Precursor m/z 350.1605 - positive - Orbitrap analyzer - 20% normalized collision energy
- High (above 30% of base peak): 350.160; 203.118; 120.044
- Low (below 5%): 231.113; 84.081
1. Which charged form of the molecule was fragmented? [M+H]+
2. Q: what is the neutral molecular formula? C19H19N5O2
3. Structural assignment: Cc1ccc(C(=O)N2CCCCC2c2nc(-c3cccnc3)no2)cn1
